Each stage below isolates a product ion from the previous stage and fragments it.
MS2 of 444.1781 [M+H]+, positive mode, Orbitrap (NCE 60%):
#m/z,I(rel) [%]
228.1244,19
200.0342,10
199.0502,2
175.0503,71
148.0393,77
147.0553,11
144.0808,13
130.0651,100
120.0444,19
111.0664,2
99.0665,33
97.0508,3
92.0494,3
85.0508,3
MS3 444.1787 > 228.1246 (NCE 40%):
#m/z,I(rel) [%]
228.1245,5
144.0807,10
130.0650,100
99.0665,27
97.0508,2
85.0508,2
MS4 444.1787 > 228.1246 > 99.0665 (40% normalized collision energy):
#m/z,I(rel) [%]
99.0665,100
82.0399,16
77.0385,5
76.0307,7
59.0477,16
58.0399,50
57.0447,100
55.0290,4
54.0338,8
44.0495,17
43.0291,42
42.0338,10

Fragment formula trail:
C23H22N7O3+ -(C11H8N2O3)-> C12H14N5+ -(C9H7N)-> C3H7N4+
Formula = C23H21N7O3
Smiles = O=C(CC1NC(=O)c2ccccc2NC1=O)Nc1n[nH]c(CCc2c[nH]c3ccccc23)n1
